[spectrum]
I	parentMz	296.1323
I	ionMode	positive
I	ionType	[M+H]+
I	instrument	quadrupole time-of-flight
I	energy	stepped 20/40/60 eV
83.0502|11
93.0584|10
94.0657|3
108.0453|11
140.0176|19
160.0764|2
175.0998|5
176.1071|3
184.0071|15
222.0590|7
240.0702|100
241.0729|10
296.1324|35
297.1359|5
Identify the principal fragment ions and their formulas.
240.0702 C11H14NO3S+; 222.0590 C11H12NO2S+; 184.0071 C7H6NO3S+; 175.0998 C11H13NO+; 140.0176 C6H6NOS+; 94.0657 C6H8N+; 93.0584 C6H7N+; 83.0502 C5H7O+
Name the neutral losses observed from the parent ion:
C4H8 (butene) to 240.0702
What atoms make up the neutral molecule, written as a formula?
C15H21NO3S
What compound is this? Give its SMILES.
CC1CC1C(=O)Nc1ccc(S(=O)(=O)C(C)(C)C)cc1
